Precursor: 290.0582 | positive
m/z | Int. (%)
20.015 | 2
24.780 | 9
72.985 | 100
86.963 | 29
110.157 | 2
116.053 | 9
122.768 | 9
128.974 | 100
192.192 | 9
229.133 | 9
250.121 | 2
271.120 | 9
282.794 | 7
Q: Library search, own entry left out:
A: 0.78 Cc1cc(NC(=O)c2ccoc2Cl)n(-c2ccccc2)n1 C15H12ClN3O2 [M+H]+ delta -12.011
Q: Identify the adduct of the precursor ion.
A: [M+H-CH3OH]+
Q: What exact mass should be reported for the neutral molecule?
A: 321.0768
Q: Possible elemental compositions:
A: C16H16ClNO4 (+1.1 ppm), C10H19F3NO3PS (-1.2 ppm), C13H18F2NO2PS (+2.3 ppm), C7H15ClF3N7S (+6.6 ppm); 73 CHNOPSFCl formulas within 10 ppm
Q: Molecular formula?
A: C16H16ClNO4
Q: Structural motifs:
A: ester; amide; methoxy; benzene ring; furan; aryl chloride
Q: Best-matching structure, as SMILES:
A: COC(=O)CCN(C(=O)c1ccoc1Cl)c1ccccc1C
Q: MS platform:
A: Bruker timsTOF Pro 2
Q: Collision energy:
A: 60 eV
Q: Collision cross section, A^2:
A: 159.4
